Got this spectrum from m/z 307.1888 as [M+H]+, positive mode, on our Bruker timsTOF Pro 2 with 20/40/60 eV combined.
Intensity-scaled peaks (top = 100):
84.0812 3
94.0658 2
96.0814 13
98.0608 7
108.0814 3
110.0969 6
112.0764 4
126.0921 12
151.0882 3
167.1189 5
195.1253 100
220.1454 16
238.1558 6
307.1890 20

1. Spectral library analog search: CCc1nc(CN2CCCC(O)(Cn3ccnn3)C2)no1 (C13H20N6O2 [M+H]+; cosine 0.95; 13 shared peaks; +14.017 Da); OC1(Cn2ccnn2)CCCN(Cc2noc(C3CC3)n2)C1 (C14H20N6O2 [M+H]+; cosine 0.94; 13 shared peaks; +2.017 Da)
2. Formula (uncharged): C14H22N6O2
3. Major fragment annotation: 220.1454 C12H18N3O+; 195.1253 C9H15N4O+; 96.0814 C6H10N+
4. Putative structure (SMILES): CCCc1nc(CN2CCCC(O)(Cn3ccnn3)C2)no1
